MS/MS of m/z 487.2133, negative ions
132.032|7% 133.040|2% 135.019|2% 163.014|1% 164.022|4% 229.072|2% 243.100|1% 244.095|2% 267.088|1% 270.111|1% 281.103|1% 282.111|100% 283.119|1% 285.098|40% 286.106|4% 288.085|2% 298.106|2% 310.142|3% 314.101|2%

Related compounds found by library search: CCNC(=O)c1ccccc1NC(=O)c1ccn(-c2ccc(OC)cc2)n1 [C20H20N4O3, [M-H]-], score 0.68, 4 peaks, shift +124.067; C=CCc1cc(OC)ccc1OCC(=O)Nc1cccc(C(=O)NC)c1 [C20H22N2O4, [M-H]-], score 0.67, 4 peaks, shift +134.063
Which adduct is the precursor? [M-H]-
Candidate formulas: C23H32N6O4S (0.0 ppm), C23H38ClN2O5P (-0.2 ppm), C18H27F3N10O3 (-2.9 ppm); 125 CHNOPSFCl formulas within 5 ppm
Molecular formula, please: C23H32N6O4S
Chemotaxonomic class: Benzenesulfonamides
What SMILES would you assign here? CCCc1nc(C)c2c(=O)nc(-c3cc(S(=O)(=O)N4CCN(CC)CC4)ccc3OCC)[nH]n12
Instrument: Orbitrap ID-X
Collision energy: 60% (normalized)
